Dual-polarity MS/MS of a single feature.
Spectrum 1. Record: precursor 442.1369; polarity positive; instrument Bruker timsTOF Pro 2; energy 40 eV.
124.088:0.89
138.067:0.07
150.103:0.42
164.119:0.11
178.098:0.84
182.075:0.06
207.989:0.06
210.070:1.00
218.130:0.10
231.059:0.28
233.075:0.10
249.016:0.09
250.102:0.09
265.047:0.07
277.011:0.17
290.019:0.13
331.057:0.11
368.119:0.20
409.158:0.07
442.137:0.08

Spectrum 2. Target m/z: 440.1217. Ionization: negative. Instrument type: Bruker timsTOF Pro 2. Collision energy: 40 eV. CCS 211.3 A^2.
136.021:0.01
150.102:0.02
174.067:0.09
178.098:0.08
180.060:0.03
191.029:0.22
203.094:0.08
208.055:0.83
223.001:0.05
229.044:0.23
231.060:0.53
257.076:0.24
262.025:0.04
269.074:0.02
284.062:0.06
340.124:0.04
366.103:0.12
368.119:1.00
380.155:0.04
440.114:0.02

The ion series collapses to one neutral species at 441.1296 from 442.1369 as [M+H]+, 441.1290 from 440.1217 as [M-H]-.
1. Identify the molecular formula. C21H23N5O2S2
2. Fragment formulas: from the [M+H]+ precursor, 231.059 C12H11N2OS+, 210.070 C9H12N3OS+, 178.098 C9H12N3O+, 150.103 C8H12N3+, 124.088 C6H10N3+
3. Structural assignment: C=CCn1c(SC2CCN(c3cc(C)nn3C)C2=O)nc2sc3c(c2c1=O)CCC3
